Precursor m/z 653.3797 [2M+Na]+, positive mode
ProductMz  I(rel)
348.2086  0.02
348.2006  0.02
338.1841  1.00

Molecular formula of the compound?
C18H25N3O2
Which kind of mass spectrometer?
Bruker timsTOF Pro 2
CE:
20 eV
CCS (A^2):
257.4
